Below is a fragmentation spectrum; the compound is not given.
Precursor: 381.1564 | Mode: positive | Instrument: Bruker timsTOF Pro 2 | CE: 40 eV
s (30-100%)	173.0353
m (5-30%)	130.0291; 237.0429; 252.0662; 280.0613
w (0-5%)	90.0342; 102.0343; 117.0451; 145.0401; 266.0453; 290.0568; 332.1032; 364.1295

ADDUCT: [M+H]+
PRECURSOR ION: C20H21N4O4+
FRAGMENTS: 290.0568 C16H8N3O3+, 252.0662 C15H10NO3+, 173.0353 C9H5N2O2+, 130.0291 C8H4NO+
FORMULA: C20H20N4O4
RDBE: 13
SMILES: COc1ccc(C(N)=O)cc1NC(=O)c1ccccc1-c1nc(C(C)C)no1
NAME: 4-methoxy-3-{2-[3-(propan-2-yl)-1,2,4-oxadiazol-5-yl]benzamido}benzamide
